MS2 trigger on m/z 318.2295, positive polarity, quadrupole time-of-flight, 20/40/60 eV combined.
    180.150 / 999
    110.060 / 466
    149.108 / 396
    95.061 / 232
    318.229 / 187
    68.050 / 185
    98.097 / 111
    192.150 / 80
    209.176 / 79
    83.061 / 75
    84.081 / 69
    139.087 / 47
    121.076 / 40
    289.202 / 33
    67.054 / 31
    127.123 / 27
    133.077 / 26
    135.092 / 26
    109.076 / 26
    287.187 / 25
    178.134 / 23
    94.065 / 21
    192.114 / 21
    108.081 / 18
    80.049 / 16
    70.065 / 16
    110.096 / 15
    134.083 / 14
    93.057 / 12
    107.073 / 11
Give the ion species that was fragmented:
[M+H]+
Which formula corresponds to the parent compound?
C17H27N5O
Which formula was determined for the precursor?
C17H28N5O+
Deduced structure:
Cc1noc(C)c1CNCC1CCCN(C)C1c1ccnn1C
